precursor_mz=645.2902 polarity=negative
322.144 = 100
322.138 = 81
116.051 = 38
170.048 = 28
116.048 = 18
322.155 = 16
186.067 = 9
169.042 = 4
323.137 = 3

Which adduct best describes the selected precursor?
[2M-H]-
Which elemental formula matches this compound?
C16H17N7O
Q: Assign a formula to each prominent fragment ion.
322.144 C16H16N7O-, 186.067 C10H8N3O-, 169.042 C10H5N2O-
Can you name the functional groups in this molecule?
amide, benzene ring, piperidine, pyrazole
Structure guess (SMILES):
O=C(c1ccnn1-c1ccccc1)N1CCCC(c2nnn[nH]2)C1
What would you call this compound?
1-(1-phenyl-1H-pyrazole-5-carbonyl)-3-(1H-1,2,3,4-tetrazol-5-yl)piperidine
MS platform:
Bruker timsTOF Pro 2
Which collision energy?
60 eV
CCS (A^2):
244.2
